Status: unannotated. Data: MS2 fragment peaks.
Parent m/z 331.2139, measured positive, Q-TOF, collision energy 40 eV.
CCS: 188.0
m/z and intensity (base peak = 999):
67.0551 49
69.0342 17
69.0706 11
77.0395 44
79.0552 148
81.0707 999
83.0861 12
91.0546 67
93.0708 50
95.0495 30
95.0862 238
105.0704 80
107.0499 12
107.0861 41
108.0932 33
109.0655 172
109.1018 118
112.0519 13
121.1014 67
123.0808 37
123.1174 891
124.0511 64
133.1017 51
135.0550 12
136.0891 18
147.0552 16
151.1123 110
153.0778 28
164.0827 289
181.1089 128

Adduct [M+H]+ -> M = 331.2139 - 1.0073 = 330.2066 Da
19 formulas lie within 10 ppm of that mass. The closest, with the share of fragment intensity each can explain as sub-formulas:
C15H27FN4O3 -0.3 ppm, 57%
C16H31N2O3P -1.8 ppm, 57%
C18H26N4O2 +3.2 ppm, 64%
C11H23FN10O +7.8 ppm, 64%
Fragment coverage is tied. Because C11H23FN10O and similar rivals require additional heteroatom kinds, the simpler C18H26N4O2 is chosen (+3.2 ppm; RDBE 8).
Product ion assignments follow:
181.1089 C8H13N4O+, loss of C10H14O
164.0827 C8H10N3O+, loss of C10H17NO
123.1174 C9H15+, loss of C9H12N4O2
109.0655 C7H9O+, loss of C11H18N4O
95.0862 C7H11+, loss of C11H16N4O2
81.0707 C6H9+, loss of C12H18N4O2
79.0552 C6H7+, loss of C12H20N4O2
Likely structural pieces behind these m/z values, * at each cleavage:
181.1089 *NC1CCN(c2ncc[nH]c2=O)C1
164.0827 *C1CCN(c2ncc[nH]c2=O)C1
123.1174 *C1C(C=C(C)C)C1(C)C
Candidate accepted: CC(C)=CC1C(C(=O)NC2CCN(c3ncc[nH]c3=O)C2)C1(C)C, C18H26N4O2.
